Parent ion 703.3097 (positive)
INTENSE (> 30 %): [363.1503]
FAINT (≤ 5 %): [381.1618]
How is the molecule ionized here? [2M+Na]+. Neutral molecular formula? C17H22F2N2O3. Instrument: Bruker timsTOF Pro 2. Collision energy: 20/40/60 eV combined. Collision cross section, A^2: 267.9.
